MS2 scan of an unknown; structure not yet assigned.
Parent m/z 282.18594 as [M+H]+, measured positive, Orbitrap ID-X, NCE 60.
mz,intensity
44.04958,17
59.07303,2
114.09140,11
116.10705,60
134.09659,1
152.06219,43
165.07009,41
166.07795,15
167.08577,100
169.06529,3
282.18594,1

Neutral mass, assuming [M+H]+: 282.18594 - 1.0073 = 281.1787 Da.
6 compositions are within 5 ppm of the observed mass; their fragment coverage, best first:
C19H23NO +2.5 ppm, 100%
C9H21F2N7O +3.9 ppm, 45%
C16H24FNO2 -1.6 ppm, 31%
C11H27N3O3S +4.8 ppm, 31%
C11H25ClFN5 +1.5 ppm, 7%
The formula C19H23NO best accounts for the observed fragments, at +2.5 ppm and RDBE 9.
Proposed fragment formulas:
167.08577 C13H11+, loss of C6H13NO
166.07795 C13H10+, loss of C6H14NO
165.07009 C13H9+, loss of C6H15NO
116.10705 C6H14NO+, loss of C13H10
114.09140 C6H12NO+, loss of C13H12
44.04958 C2H6N+, loss of C17H18O
Which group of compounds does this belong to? Diphenylmethanes
Here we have diphenylpyraline, C19H23NO, whose SMILES is O(C1CCN(C)CC1)C(c1ccccc1)c1ccccc1.
